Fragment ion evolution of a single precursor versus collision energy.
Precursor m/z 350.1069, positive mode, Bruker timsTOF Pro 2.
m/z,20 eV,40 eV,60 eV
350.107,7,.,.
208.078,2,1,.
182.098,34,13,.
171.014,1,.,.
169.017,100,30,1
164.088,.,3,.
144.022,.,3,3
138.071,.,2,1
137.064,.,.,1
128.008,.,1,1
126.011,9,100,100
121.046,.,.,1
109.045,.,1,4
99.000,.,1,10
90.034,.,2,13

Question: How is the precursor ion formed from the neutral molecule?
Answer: [M+H]+
Question: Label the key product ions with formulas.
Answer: 182.098 C10H13FNO+, 126.011 C6H5ClN+, 90.034 C6H4N+
Question: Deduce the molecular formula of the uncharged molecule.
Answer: C17H17ClFN3O2
Question: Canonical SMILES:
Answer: c1ccc(C2CN(C(=O)NCc3ccc(Cl)cn3)CCO2)cc1F
Question: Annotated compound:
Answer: N-[(5-chloropyridin-2-yl)methyl]-2-(3-fluorophenyl)morpholine-4-carboxamide
